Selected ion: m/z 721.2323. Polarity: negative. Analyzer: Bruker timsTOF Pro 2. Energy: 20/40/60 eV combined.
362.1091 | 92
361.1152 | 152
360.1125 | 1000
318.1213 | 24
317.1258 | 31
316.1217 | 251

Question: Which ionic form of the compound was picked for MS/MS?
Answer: [2M-H]-
Question: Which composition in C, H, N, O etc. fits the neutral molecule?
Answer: C18H20ClN3O3
Question: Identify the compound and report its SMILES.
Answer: c1(C(=O)O)cc(C(=O)N2CCCCCC2c2ccc(Cl)cc2)n(C)n1
Question: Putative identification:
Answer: 5-[2-(4-chlorophenyl)azepane-1-carbonyl]-1-methyl-1H-pyrazole-3-carboxylic acid
